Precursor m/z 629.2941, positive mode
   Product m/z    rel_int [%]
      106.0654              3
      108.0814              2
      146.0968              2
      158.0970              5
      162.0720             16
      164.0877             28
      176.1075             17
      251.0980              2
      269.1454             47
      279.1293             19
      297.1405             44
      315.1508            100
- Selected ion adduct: [2M+H]+
- Formula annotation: C18H19FN2O2
- Interpreted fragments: 315.1508 C18H20FN2O2+; 279.1293 C18H16FN2+; 269.1454 C17H18FN2+; 176.1075 C11H14NO+; 106.0654 C7H8N+
- What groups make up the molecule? lactam, alcohol, aniline nitrogen, benzene ring, aryl fluoride
- Annotated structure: c1(N2CCCC(Nc3cccc(CO)c3)C2=O)cccc(F)c1
- MS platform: Bruker timsTOF Pro 2
- Which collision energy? 20/40/60 eV combined
- CCS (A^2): 236.9
